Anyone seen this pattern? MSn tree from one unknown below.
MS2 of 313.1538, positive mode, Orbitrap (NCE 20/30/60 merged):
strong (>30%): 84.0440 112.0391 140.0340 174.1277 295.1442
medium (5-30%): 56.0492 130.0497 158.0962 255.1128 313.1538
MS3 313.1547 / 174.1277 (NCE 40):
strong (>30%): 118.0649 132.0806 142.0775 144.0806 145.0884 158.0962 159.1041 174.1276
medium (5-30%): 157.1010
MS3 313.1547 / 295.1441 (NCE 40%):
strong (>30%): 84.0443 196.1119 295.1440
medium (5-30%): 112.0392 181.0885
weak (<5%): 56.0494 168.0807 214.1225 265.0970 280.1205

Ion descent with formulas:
C18H21N2O3+, minus C6H5NO3 gives C12H16N+
C18H21N2O3+, minus H2O gives C18H19N2O2+
Ion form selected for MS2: [M+H]+
Assigned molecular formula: C18H20N2O3
Annotation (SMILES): C1=C(C)c2ccccc2N(C(=O)CN2C(=O)CCC2=O)C1(C)C
